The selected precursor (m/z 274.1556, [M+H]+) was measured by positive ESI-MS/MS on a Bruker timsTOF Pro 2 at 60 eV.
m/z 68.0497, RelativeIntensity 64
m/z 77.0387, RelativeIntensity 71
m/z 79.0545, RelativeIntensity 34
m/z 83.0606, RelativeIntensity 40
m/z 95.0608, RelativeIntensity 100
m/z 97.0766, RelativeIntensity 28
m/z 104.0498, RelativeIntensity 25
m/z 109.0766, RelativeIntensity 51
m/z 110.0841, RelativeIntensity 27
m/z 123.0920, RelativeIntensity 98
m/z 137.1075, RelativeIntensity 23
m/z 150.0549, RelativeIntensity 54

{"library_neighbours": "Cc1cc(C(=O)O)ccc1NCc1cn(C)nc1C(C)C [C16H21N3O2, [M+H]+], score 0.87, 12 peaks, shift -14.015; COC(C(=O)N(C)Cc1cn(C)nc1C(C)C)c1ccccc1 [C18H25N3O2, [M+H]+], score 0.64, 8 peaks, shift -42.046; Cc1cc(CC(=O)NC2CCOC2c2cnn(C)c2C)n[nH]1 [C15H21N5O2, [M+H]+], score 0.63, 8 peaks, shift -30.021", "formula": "C15H19N3O2", "smiles": "CC(C)c1nn(C)cc1CNc1ccc(C(=O)O)cc1", "name": "4-({[1-methyl-3-(propan-2-yl)-1H-pyrazol-4-yl]methyl}amino)benzoic acid"}
